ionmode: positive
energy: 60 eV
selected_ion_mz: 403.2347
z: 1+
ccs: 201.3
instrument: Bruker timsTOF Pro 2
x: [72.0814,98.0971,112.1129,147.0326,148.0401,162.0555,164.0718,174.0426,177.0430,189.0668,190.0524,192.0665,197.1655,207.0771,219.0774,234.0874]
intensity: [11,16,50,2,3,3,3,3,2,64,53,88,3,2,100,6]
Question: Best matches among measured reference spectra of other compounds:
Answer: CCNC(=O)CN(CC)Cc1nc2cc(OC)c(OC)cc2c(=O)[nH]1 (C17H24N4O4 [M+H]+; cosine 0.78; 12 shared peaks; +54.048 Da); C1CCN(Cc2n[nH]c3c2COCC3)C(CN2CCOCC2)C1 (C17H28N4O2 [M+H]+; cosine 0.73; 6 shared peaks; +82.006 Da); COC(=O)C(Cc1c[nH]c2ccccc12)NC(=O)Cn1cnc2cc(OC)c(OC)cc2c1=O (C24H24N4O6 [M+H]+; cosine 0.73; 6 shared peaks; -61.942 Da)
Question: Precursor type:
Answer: [M+H]+
Question: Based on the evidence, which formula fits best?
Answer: C21H30N4O4
Question: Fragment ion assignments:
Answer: 234.0874 C11H12N3O3+, 219.0774 C11H11N2O3+, 197.1655 C11H21N2O+, 189.0668 C10H9N2O2+, 174.0426 C9H6N2O2+, 112.1129 C7H14N+, 98.0971 C6H12N+, 72.0814 C4H10N+
Question: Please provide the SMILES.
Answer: COc1cc2c(=O)[nH]c(CN(CC)CC(=O)N3CCCCCC3)nc2cc1OC
Question: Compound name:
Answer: 2-({[2-(azepan-1-yl)-2-oxoethyl](ethyl)amino}methyl)-6,7-dimethoxy-3,4-dihydroquinazolin-4-one
